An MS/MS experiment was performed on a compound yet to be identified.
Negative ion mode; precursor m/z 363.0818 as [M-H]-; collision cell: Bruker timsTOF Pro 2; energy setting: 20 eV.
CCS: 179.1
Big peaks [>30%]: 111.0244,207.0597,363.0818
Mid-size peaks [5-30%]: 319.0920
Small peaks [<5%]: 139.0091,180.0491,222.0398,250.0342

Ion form [M-H]-; neutral M computed as 363.0818 + 1.0073 = 364.0891.
Formula: C17H17FN2O4S, -0.6 ppm, RDBE 10 (one of 139 candidates at 10 ppm).
Annotated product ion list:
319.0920 C16H16FN2O2S-, loss of carbon dioxide (CO2)
250.0342 C12H9FNO2S-, loss of C5H7NO2
207.0597 C10H11N2OS-, loss of C7H5FO3
Our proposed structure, Cc1nc(COc2ccc(F)cc2)sc1C(=O)N1CCCC1C(=O)O, matches the formula C17H17FN2O4S.
